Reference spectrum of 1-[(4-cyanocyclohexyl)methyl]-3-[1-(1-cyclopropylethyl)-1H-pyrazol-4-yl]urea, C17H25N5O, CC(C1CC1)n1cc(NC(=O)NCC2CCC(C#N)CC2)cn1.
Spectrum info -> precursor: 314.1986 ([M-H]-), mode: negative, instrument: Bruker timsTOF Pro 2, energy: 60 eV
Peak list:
• 81.0334|100.0
• 106.0293|4.9
• 108.0196|13.2
